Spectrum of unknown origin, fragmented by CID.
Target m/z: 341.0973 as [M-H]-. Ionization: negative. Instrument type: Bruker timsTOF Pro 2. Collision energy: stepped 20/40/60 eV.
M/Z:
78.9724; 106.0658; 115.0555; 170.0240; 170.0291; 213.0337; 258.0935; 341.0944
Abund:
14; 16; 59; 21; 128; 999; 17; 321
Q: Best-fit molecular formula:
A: C18H18N2O3S
Q: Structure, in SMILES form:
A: c1ccc2c(c1)C1C(C2)C1NC(=O)c1cc(C)ccc1S(N)(=O)=O
